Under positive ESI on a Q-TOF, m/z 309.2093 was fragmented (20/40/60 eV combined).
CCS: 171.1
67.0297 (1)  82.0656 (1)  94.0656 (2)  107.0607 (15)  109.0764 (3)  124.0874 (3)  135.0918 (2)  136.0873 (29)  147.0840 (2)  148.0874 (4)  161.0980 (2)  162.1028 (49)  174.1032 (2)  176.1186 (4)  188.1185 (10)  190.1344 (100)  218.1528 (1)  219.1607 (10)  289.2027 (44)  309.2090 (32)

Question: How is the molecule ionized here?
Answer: [M+H]+
Question: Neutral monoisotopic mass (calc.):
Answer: 308.2012
Question: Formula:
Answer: C16H25FN4O
Question: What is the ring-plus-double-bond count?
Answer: 6
Question: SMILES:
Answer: c1(N2CCCC(N(C)C(=O)C(C)(C)F)C2)nc(C)cc(C)n1
